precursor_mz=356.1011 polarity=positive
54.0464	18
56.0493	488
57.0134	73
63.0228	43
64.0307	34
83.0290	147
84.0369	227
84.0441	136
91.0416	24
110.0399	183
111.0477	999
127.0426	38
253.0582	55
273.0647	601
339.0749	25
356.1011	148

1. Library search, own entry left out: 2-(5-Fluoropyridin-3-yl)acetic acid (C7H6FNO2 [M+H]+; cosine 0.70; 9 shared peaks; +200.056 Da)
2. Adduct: [M+H]+
3. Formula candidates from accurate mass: C14H18N3O6P (+1.4 ppm), C16H13F4N3O2 (-1.6 ppm), C12H19ClFN3O6 (-2.3 ppm), C18H17ClF3NO (-3.5 ppm); 53 CHNOPSFCl formulas within 5 ppm
4. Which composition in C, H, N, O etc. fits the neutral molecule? C16H13F4N3O2
5. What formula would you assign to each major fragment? 273.0647 C12H9F4N2O+; 253.0582 C12H8F3N2O+; 111.0477 C6H6FN+; 110.0399 C6H5FN+; 84.0441 C4H6NO+; 83.0290 C5H4F+; 63.0228 C5H3+; 56.0493 C3H6N+
6. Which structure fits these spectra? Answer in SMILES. NC1(C(=O)Nc2ccc(Oc3ccc(C(F)(F)F)cn3)c(F)c2)CC1
7. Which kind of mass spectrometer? Orbitrap ID-X, MSn scans merged into one pseudo-MS2
8. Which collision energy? merged NCE 15/20/30/40/60
